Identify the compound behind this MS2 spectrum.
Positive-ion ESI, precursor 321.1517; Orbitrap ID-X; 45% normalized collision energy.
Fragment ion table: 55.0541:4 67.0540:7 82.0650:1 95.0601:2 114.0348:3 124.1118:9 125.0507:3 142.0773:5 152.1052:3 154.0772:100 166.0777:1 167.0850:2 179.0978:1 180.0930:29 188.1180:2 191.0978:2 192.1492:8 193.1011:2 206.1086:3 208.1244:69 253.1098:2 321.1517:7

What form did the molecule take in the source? [M+H]+
What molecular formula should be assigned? C16H18F2N4O
Any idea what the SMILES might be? CCc1ncnc(N2CCC(COc3ccc(F)cn3)C2)c1F
